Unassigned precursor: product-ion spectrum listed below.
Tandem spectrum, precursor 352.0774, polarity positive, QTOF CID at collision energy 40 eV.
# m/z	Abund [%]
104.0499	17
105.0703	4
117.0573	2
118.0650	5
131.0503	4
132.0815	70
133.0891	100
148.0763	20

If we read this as [M+H]+, the neutral should be 352.0774 - 1.0073 = 351.0701 Da.
Neutral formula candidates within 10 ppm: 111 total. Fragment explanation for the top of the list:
C16H10FN7S -0.3 ppm, 100%
C14H13N3O8 -0.4 ppm, 100%
C10H9F4N7O3 -0.5 ppm, 100%
C17H18ClNO3S +1.5 ppm, 100%
Fragments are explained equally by C17H18ClNO3S and C14H13N3O8; identified formula C17H18ClNO3S (+1.5 ppm, RDBE 9).
Explaining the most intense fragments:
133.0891 C9H11N+, loss of C8H8ClO3S
132.0815 C9H10N+, loss of C8H9ClO3S
118.0650 C8H8N+, loss of C9H11ClO3S
105.0703 C8H9+, loss of C9H10ClNO3S
104.0499 C7H6N+, loss of C10H13ClO3S
Putative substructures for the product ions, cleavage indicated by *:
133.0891 *N1CCCc2ccccc21
132.0815 *N1CCCc2ccccc21
105.0703 *CCc1ccccc1*
In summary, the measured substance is c1(S(=O)(=O)N2CCCc3ccccc32)cc(Cl)c(C)cc1OC, of composition C17H18ClNO3S.
